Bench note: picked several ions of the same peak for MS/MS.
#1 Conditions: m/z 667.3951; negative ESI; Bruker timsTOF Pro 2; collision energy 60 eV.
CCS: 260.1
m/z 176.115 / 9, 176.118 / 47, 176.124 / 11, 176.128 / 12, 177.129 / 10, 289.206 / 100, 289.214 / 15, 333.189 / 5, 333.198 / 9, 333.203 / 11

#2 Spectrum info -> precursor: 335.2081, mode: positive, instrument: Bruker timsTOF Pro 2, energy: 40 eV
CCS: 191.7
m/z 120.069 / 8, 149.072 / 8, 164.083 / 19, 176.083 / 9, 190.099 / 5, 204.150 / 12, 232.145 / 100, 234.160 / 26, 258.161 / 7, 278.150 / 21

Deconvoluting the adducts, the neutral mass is 334.2012 from 667.3951 as [2M-H]-; 334.2008 from 335.2081 as [M+H]+.
- Determine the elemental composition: C17H26N4O3
- Top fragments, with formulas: from the [M+H]+ precursor, 278.150 C14H20N3O3+, 234.160 C13H20N3O+, 232.145 C13H18N3O+, 204.150 C12H18N3+, 164.083 C8H10N3O+
- Putative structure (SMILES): CC(C)CC(NC(=O)c1ccnc(N2CCN(C)CC2)c1)C(=O)O
